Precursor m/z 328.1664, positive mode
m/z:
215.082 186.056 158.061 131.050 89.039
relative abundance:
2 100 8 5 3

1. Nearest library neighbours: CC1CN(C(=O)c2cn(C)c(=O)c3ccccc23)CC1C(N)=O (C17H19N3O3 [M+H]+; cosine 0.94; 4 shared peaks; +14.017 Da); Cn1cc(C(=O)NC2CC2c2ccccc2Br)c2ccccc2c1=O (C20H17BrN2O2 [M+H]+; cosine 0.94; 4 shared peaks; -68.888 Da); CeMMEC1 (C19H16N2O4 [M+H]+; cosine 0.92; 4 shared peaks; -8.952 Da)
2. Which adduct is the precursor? [M+H]+
3. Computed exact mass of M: 327.1583
4. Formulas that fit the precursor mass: C18H21N3O3 (+2.5 ppm), C13H27FNO5P (-6.0 ppm), C11H26FN5OS2 (+8.7 ppm), C12H26ClN3O5 (+9.2 ppm); 36 CHNOPSFCl formulas within 10 ppm
5. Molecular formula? C18H21N3O3
6. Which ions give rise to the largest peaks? 186.056 C11H8NO2+, 158.061 C10H8NO+
7. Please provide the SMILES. c1c(C(=O)NCC(=O)NC2CCCC2)c2ccccc2c(=O)n1C
8. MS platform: Bruker timsTOF Pro 2
9. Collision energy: 40 eV
10. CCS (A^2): 252.8
